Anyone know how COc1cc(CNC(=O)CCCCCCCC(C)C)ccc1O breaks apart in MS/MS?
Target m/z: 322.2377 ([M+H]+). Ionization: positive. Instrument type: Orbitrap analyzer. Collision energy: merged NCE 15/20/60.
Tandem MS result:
137.059:100[C8H9O2+] 122.036:10[C7H6O2+] 198.185:7[C12H24NO+] 94.041:3[C6H6O+]
